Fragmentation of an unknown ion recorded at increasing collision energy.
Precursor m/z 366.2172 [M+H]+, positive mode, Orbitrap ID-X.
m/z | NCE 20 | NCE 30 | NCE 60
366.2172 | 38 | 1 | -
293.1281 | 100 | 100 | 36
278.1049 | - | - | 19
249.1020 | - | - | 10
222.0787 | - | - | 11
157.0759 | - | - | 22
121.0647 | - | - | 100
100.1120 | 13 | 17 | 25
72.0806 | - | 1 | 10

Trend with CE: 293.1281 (C18H17N2O2+) dominant early, 121.0647 (C8H9O+) dominant late.
formula: C22H27N3O2
smiles: CCN(CC)CCn1c(=O)c(Cc2ccc(OC)cc2)nc2ccccc21
name: Caroverine
